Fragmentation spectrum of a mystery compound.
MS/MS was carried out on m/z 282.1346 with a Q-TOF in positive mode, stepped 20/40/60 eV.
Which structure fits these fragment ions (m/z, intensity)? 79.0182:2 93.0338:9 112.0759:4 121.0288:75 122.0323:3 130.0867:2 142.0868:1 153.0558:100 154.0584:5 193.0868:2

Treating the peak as [M+H]+ leaves a neutral of 282.1346 - 1.0073 = 281.1273 Da.
Even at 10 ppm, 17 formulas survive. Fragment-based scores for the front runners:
C14H19NO5 +3.6 ppm, 96%
C12H21F2NO2S +4.3 ppm, 54%
C12H16FN5O2 -5.3 ppm, 96%
C13H20N3O2P -7.1 ppm, 96%
Coverage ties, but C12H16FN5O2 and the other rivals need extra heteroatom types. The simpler C14H19NO5 is right (+3.6 ppm; RDBE 6).
What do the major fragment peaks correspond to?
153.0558 C8H9O3+, loss of C6H11NO2
121.0288 C7H5O2+, loss of C7H15NO3
112.0759 C6H10NO+, loss of C8H10O4
93.0338 C6H5O+, loss of C8H15NO4
Structural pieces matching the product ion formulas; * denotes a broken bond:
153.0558 *Cc1cc(C(=O)OC)c(C)o1
121.0288 *Cc1cc(C(*)=O)c(C)o1
93.0338 *Cc1cc(*)c(C)o1
We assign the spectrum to methyl 5-({1-[1-(hydroxymethyl)cyclopropyl]-N-methylformamido}methyl)-2-methylfuran-3-carboxylate, formula C14H19NO5, SMILES COC(=O)c1cc(CN(C)C(=O)C2(CO)CC2)oc1C.
